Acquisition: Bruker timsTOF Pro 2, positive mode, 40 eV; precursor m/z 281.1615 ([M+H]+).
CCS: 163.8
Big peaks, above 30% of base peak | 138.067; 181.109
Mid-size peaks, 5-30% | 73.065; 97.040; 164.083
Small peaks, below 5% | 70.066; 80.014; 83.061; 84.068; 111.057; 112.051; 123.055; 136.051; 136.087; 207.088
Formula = C13H20N4O3
Name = 6-{4-[(2S)-2-hydroxy-3-methylbutanoyl]piperazin-1-yl}-2,3-dihydropyridazin-3-one
Smiles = CC(C)C(O)C(=O)N1CCN(c2ccc(=O)[nH]n2)CC1
